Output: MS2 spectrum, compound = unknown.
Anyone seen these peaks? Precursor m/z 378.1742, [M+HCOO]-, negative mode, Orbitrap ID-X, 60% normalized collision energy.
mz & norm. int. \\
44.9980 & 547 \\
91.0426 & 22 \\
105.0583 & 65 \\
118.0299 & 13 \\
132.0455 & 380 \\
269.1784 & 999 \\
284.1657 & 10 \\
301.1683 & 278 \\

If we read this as [M+HCOO]-, the neutral should be 378.1742 - 44.9982 = 333.1760 Da.
Formula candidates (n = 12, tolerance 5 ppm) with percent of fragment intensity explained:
C19H27NO2S -0.8 ppm, 100%
C17H21F2N5 -1.5 ppm, 100%
C14H28ClN5S +1.8 ppm, 83%
C12H24FN7OS +3.9 ppm, 100%
C14H22F3N5O -4.9 ppm, 100%
Tie-break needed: C19H27NO2S = C17H21F2N5 on fragment coverage. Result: C19H27NO2S (-0.8 ppm, RDBE 7).
Observed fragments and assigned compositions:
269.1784 C18H23NO-, loss of C2H5O3S
132.0455 C8H6NO-, loss of C12H22O3S
105.0583 C7H7N-, loss of C13H21O4S
Proposed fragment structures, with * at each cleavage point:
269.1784 *Cc1cccc(NC(=O)C2CCC3CCCCC3C2)c1
132.0455 *Cc1cccc(NC(*)=O)c1
105.0583 *Cc1cccc(N*)c1
The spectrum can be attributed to N-[3-(methanesulfinylmethyl)phenyl]-decahydronaphthalene-2-carboxamide, C19H27NO2S, C[S+]([O-])Cc1cccc(NC(=O)C2CCC3CCCCC3C2)c1.
